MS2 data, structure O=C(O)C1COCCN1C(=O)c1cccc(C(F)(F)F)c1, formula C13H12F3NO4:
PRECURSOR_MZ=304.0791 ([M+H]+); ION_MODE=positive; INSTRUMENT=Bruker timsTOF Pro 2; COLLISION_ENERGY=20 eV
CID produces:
**Abundant (30-100%)** 173.021
**Less abundant (5-30%)** 86.061; 258.078; 259.076
**Low abundance (0-5%)** 286.067; 304.085
Ion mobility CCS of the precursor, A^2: 160.5
